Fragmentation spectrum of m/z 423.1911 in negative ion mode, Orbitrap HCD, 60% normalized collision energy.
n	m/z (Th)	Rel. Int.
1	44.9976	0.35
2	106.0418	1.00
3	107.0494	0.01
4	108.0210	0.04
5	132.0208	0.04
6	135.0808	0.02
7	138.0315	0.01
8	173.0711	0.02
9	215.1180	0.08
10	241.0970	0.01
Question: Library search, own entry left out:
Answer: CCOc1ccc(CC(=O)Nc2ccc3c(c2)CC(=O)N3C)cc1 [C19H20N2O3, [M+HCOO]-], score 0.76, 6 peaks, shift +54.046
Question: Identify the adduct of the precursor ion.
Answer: [M+HCOO]-
Question: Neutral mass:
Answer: 378.1943
Question: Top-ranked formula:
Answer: C23H26N2O3
Question: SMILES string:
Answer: CCOc1ccc(CC(=O)Nc2ccc3c(c2)CCCN3C(=O)C2CC2)cc1
